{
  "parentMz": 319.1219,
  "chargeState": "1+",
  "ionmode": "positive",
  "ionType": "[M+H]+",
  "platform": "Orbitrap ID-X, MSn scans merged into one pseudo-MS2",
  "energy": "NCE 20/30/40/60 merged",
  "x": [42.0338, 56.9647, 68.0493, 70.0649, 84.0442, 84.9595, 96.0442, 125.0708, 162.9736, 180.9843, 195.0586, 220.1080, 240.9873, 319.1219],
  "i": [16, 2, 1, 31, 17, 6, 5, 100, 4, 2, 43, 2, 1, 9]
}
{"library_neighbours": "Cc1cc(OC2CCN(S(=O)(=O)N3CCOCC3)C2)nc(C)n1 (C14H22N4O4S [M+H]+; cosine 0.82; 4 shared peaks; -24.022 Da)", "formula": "C15H18N4O2S", "fragments": "195.0586 C9H11N2OS+; 125.0708 C6H9N2O+; 96.0442 C5H6NO+; 84.0442 C4H6NO+; 70.0649 C4H8N+; 42.0338 C2H4N+", "diagnostic_ions": "70.0649 = pyrrolinium (proline/pyrrolidine immonium)", "smiles": "Cc1cc(OC2CCN(C(=O)Nc3cccs3)C2)nc(C)n1", "name": "3-[(2,6-dimethylpyrimidin-4-yl)oxy]-N-(thiophen-2-yl)pyrrolidine-1-carboxamide"}
